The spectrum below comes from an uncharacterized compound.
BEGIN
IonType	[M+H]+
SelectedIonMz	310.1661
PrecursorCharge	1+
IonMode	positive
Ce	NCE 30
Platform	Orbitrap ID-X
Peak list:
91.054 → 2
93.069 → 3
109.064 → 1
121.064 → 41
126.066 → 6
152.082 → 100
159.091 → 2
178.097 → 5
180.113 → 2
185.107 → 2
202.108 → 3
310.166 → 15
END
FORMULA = C17H19N5O
SMILES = COc1ccnc(N2CCN(Cc3ccc(C#N)cc3)CC2)n1
